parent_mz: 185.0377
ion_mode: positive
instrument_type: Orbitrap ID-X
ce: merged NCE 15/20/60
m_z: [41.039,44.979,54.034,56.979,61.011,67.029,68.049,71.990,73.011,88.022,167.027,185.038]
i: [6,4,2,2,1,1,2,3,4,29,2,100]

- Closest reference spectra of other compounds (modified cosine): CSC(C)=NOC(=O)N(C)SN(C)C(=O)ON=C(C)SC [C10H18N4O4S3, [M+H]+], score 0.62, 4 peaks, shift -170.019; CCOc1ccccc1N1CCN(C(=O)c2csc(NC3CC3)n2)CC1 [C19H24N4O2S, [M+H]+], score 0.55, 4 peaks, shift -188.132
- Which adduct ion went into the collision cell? [M+H]+
- Formulas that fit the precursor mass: C7H8N2O2S (-1.2 ppm), C5H10FO4P (+1.9 ppm), C5H2F2N6 (-2.6 ppm), C7H5F5 (-3.9 ppm), C4H6F2N2O4 (+4.7 ppm); 6 CHNOPSFCl formulas within 5 ppm
- Neutral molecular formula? C7H8N2O2S
- What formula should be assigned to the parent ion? C7H9N2O2S+
- Give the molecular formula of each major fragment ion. 41.039 C3H5+
- Assigned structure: O=C(O)c1csc(NC2CC2)n1
